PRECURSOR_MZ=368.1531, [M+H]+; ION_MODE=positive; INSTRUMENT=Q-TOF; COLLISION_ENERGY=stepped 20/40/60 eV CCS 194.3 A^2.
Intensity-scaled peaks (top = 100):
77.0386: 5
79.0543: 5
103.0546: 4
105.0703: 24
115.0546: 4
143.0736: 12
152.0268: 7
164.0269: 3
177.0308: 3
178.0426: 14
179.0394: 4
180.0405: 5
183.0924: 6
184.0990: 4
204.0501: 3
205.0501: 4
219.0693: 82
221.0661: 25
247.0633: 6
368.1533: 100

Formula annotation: C21H22ClN3O. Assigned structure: Cc1nn(-c2ccc(Cl)cc2)c(C)c1CC(=O)NCCc1ccccc1.
